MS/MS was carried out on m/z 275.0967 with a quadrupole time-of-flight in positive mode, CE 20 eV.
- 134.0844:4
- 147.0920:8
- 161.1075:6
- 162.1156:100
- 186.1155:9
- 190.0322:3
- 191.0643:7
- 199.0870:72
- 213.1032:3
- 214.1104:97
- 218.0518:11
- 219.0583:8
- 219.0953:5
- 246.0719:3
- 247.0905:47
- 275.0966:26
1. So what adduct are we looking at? [M+H]+
2. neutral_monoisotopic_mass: 274.0888
3. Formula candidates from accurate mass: C13H14N4OS (+2.2 ppm), C10H21ClFO3P (-2.4 ppm), C9H19FO6S (+2.9 ppm), C12H19ClN2OS (-4.5 ppm); 31 CHNOPSFCl formulas within 10 ppm
4. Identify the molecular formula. C13H14N4OS
5. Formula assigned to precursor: C13H15N4OS+
6. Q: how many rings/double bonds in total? 9
7. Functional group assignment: amide, aniline nitrogen, benzene ring
8. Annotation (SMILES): c1snnc1C(=O)N1CCN(CC)c2ccccc21
